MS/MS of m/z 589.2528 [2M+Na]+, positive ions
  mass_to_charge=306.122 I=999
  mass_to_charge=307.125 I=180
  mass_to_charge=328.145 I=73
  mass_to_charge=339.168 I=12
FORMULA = C16H17N3O2
PRECURSOR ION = C32H34N6NaO4+
FRAGMENTS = 306.122 C16H17N3NaO2+
RDBE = 10
INSTRUMENT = Bruker timsTOF Pro 2
COLLISION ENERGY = stepped 20/40/60 eV
CCS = 249.8
